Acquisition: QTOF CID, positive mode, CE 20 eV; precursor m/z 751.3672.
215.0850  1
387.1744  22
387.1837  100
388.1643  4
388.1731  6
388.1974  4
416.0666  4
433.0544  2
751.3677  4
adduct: [2M+Na]+
formula: C21H24N4O2
precursor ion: C42H48N8NaO4+
groups: amide, lactam, benzene ring, pyrazole
smiles: Cc1c(C2CC2)n[nH]c1NC(=O)C1CC(=O)N(c2ccc3c(c2)CCC3)C1
